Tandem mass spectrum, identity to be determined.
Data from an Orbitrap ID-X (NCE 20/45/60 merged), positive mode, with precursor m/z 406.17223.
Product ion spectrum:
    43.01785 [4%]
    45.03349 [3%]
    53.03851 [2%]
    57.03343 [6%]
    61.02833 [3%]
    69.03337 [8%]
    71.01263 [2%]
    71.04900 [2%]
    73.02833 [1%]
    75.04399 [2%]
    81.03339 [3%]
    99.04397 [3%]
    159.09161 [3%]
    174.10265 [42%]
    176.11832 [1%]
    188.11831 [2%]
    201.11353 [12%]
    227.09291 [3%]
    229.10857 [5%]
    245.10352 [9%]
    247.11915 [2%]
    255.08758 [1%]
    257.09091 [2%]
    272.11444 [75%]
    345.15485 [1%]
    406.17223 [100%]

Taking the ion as [M+H]+, the neutral mass is 406.17223 - 1.0073 = 405.1650 Da.
Elemental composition C18H23N5O6 (+0.3 ppm, RDBE 10), picked from 58 formulas within 5 ppm.
With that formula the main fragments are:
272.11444 C13H14N5O2+, loss of C5H10O4
245.10352 C12H13N4O2+, loss of C6H11NO4
229.10857 C12H13N4O+, loss of C6H11NO5
69.03337 C4H5O+, loss of C14H19N5O5
61.02833 C2H5O2+, loss of C16H19N5O4
57.03343 C3H5O+, loss of C15H19N5O5
43.01785 C2H3O+, loss of C16H21N5O5
Fragments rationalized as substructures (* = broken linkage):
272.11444 *n1c2nc(=O)[nH]c(=O)c-2nc2cc(C)c(N(C)C)cc21
61.02833 *C(O)CO
npclassifier: Alkaloids > Pseudoalkaloids > pteridine alkaloids
Documented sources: Streptomyces coelicolor, Streptomyces albidoflavus
This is Roseoflavin (C18H23N5O6): O=c1[nH]c(=O)nc2n(CC(O)C(O)C(O)CO)c3cc(N(C)C)c(C)cc3nc1-2
Can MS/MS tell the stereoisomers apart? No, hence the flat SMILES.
